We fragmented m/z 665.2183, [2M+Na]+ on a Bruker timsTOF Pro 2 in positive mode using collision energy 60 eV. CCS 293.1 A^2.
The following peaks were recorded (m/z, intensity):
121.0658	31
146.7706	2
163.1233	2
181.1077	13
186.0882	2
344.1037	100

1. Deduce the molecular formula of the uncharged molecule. C15H19N3O3S
2. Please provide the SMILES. COc1ccc(CNS(=O)(=O)c2cn3c(n2)CCCC3)cc1
